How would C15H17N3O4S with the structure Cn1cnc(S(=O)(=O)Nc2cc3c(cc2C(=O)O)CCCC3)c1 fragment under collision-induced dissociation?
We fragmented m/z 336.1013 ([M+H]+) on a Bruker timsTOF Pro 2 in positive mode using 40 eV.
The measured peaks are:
above 30% of base peak: [173.084 [C11H11NO+],185.108,212.083,254.130,318.091 [C15H16N3O3S+]]
5-30%: [82.053 [C4H6N2+],158.096 [C11H12N+],174.092 [C11H12NO+],186.092,191.095 [C11H13NO2+],194.072,199.124,200.107,213.095,226.099,226.135,227.118,238.098,239.106,252.113]
CCS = 176.4
